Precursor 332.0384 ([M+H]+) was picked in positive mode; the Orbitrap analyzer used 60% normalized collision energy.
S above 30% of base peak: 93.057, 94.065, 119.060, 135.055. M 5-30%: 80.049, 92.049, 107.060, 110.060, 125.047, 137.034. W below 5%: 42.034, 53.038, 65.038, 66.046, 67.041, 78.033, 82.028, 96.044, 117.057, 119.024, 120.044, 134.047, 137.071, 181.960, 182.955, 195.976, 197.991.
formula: C15H14BrN3O
smiles: CC(=NNC(=O)c1ccc(C)nc1)c1ccc(Br)cc1
